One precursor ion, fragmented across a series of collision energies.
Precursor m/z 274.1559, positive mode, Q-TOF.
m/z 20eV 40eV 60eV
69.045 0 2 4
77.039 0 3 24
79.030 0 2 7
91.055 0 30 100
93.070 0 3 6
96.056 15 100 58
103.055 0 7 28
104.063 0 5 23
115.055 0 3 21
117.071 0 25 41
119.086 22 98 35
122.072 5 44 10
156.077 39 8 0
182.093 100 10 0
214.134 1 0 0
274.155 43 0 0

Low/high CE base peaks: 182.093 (C8H12N3O2+) / 91.055 (C7H7+).
1. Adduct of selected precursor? [M+H]+
2. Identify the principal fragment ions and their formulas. 182.093 C8H12N3O2+, 156.077 C6H10N3O2+, 122.072 C6H8N3+, 119.086 C9H11+, 117.071 C9H9+, 115.055 C9H7+, 104.063 C8H8+, 103.055 C8H7+
3. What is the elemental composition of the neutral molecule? C15H19N3O2
4. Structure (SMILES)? COC(=O)Cn1ccc(NC(C)c2ccccc2C)n1
